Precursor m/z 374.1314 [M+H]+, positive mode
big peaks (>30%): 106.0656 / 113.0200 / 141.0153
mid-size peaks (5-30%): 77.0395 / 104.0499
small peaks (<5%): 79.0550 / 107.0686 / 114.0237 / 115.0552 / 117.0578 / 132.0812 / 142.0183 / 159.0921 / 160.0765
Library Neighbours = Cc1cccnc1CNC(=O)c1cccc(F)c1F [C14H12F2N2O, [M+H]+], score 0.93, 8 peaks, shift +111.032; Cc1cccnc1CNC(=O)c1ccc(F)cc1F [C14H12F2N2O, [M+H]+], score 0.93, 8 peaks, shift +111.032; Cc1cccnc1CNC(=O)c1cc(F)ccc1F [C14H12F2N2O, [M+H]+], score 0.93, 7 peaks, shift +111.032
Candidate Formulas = C11H19ClF3N7O2 (+0.1 ppm), C19H17F2N3O3 (+0.9 ppm), C11H21F2N5O5S (+2.6 ppm), C9H20F5N5O3S (+9.2 ppm), C17H25FNO3PS (-9.5 ppm); 102 CHNOPSFCl formulas within 10 ppm
Formula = C19H17F2N3O3
Fragments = 159.0921 C10H11N2+; 141.0153 C7H3F2O+; 113.0200 C6H3F2+; 106.0656 C7H8N+; 104.0499 C7H6N+
Name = 2-[(3,4-difluorophenyl)formamido]-N-(2-oxo-1-phenylpyrrolidin-3-yl)acetamide
Smiles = C1(=O)C(NC(=O)CNC(=O)c2ccc(F)c(F)c2)CCN1c1ccccc1
Instrument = Bruker timsTOF Pro 2
Collision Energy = 60 eV
Ccs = 189.3
